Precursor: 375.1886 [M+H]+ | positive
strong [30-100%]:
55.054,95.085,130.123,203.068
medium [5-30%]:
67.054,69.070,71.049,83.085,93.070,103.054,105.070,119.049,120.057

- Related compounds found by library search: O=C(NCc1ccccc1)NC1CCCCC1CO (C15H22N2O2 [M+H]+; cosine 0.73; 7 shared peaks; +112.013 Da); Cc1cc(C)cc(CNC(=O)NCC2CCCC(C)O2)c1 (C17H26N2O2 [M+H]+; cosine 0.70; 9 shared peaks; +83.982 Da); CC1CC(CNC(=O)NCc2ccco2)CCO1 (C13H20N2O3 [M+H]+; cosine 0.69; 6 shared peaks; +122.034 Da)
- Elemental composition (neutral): C18H25F3N2O3
- Annotated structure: CC(CC1CCOC1)NC(=O)NCc1ccc(COCC(F)(F)F)cc1
- Instrument: Orbitrap ID-X
- CE: NCE 60%
